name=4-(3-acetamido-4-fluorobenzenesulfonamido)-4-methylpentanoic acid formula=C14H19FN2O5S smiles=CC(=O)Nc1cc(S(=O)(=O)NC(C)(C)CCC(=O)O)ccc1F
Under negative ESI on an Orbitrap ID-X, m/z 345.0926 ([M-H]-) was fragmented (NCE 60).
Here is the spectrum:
**5–30 %** 77.9651 [NO2S-] 79.9807 [H2NO2S-] 104.0377 131.0374 [C8H5NO-] 132.0452 [C8H6NO-] 189.0140 [C6H6FN2O2S-] 194.9996 [C8H5NO3S-]
**> 30 %** 147.0562 211.0183 [C8H7N2O3S-]
